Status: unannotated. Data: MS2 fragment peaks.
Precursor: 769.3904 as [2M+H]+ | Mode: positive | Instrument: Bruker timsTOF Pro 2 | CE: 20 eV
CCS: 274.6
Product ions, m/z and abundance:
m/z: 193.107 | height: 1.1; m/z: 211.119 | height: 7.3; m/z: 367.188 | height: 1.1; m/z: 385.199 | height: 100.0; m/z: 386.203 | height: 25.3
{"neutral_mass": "384.1910", "fragments": "385.199 C19H25N6O3+, 211.119 C9H15N4O2+", "formula": "C19H24N6O3", "groups": "amide, alcohol, benzene ring, pyrazole", "smiles": "Cc1ccc(-c2nnc(C(C)Nc3cnn(CC(=O)NCCO)c3)o2)cc1C"}
